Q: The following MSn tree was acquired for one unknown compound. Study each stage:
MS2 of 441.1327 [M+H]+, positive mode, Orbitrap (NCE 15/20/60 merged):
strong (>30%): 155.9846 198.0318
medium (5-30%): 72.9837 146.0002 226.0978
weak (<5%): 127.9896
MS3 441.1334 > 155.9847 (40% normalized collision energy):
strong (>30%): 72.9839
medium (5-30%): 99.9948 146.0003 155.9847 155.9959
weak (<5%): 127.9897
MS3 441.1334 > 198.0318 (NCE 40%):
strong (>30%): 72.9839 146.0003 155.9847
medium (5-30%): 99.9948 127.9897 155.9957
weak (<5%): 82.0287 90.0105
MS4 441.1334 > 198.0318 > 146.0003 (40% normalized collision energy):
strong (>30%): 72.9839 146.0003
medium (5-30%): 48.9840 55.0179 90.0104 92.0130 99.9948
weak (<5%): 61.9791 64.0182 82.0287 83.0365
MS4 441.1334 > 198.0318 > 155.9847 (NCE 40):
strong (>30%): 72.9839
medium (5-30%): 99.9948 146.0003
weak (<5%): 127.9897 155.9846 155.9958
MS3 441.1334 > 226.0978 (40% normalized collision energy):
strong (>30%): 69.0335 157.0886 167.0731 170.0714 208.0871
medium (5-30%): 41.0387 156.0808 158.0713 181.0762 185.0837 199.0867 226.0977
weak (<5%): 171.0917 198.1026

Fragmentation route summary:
C22H22ClN4O4+ -(C9H10ClNO3)-> C13H12N3O+
{"formula": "C22H21ClN4O4", "smiles": "c1(Cl)cc(-c2nc(-c3cccc4c3ccn4CCCC(=O)O)no2)cnc1OC(C)C"}
